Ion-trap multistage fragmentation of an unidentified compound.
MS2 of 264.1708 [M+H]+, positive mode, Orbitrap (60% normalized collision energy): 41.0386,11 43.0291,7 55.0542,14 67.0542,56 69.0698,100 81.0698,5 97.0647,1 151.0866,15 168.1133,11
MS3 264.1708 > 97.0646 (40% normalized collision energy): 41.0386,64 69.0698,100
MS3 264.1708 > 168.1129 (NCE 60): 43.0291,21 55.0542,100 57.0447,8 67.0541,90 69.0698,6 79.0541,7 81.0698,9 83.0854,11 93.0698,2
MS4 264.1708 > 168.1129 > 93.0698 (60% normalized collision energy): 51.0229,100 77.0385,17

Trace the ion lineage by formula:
C14H22N3O2+ -(C8H13N3O)-> C6H9O+
C14H22N3O2+ -(C6H8O)-> C8H14N3O+
Formula: C14H21N3O2
Smiles: O=C(Nc1nnc(CC2CCCC2)o1)C1CCCC1
